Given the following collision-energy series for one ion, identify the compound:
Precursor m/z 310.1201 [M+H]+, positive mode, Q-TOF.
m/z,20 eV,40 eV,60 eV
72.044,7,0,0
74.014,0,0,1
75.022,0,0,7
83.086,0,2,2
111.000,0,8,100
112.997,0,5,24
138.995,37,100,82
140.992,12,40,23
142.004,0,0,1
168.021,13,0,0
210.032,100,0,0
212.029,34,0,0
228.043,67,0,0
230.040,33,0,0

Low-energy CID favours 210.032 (C10H9ClNO2+), whereas high-energy CID favours 111.000 (C6H4Cl+).
fragments	228.043 C10H11ClNO3+, 210.032 C10H9ClNO2+, 168.021 C8H7ClNO+, 138.995 C7H4ClO+, 111.000 C6H4Cl+
formula	C16H20ClNO3
smiles	O=C(CCNC(=O)c1ccc(Cl)cc1)OC1CCCCC1
